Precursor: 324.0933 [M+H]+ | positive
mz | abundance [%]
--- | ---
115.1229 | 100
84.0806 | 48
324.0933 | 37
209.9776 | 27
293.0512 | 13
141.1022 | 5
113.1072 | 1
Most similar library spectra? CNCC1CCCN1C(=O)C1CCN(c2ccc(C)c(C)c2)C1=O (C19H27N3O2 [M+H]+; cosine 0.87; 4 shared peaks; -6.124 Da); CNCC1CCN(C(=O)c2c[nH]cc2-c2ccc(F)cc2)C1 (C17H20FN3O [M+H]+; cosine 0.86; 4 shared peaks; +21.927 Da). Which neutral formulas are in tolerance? C15H18ClN3OS (+0.3 ppm), C21H10FN3 (+0.5 ppm), C11H21Cl2F2NO3 (-2.0 ppm), C13H20ClFNO3P (+2.1 ppm), C12H19ClFN3O2S (-3.2 ppm); 32 CHNOPSFCl formulas within 5 ppm. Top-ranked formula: C15H18ClN3OS. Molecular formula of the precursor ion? C15H19ClN3OS+. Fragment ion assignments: 209.9776 C9H5ClNOS+, 115.1229 C6H15N2+, 84.0806 C5H10N+. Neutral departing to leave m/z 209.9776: C6H14N2. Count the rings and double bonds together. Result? 8. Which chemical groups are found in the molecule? amide, secondary amine, piperidine, thiophene, aryl chloride. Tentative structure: CNC1CCCN(C(=O)c2c[nH]cc2-c2ccc(Cl)s2)C1. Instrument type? Orbitrap ID-X. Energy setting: 20% (normalized).
